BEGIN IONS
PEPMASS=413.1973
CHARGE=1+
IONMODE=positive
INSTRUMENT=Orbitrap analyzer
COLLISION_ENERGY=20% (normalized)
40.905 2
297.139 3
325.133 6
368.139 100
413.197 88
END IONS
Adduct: [M+H]+
Neutral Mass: 412.1899
Candidate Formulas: C25H24N4O2 (+0.2 ppm), C18H29F4N2O2P (-0.6 ppm), C17H25F5N4O2 (+0.6 ppm), C14H26F6N4O3 (-2.2 ppm), C19H34F2O3S2 (-4.2 ppm); 59 CHNOPSFCl formulas within 5 ppm
Formula: C25H24N4O2
Fragments: 368.139 C23H18N3O2+, 325.133 C22H17N2O+
Rdbe: 16
Smiles: CN(C)Cc1cccc(N=C(c2ccccc2)c2c(O)[nH]c3cc(C(N)=O)ccc23)c1
